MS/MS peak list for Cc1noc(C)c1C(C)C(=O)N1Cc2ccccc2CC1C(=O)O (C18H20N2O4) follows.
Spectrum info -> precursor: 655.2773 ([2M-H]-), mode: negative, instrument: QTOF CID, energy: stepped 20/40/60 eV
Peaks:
strong (>30%): 176.0717 327.1336
medium (5-30%): 130.0673 176.0636 176.0800 177.0705 198.0912 242.1188
CCS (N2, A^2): 248.1
